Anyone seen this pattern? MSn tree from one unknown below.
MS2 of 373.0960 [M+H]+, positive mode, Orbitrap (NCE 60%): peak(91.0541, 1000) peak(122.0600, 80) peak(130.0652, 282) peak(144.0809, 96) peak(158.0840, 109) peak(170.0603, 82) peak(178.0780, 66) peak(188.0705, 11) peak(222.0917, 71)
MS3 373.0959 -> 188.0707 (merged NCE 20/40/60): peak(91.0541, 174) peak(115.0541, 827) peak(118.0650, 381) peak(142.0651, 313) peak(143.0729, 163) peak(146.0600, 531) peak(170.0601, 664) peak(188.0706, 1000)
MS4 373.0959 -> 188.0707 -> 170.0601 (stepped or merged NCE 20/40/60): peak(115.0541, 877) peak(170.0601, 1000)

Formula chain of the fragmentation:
C19H18ClN2O4+ -(C8H8ClNO2)-> C11H10NO2+ -(H2O)-> C11H8NO+
{"formula": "C19H17ClN2O4", "class": "Organic acids and derivatives > Carboxylic acids and derivatives > Amino acids, peptides, and analogues", "smiles": "O=C(COc1ccc(Cl)cc1)NC(Cc1c[nH]c2ccccc12)C(=O)O"}
